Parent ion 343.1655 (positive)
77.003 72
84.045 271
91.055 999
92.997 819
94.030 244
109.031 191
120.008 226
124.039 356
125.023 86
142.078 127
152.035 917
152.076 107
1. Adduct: [M+H]+
2. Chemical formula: C19H22N2O4
3. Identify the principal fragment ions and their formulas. 152.035 C7H6NO3+, 92.997 C5HO2+, 91.055 C7H7+
4. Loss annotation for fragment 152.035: C12H17NO
5. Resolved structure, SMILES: COc1cc(=O)[nH]cc1C(=O)N1CCCC(CO)(c2ccccc2)C1
6. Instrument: Bruker timsTOF Pro 2
7. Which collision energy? 60 eV
8. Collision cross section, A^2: 176.5
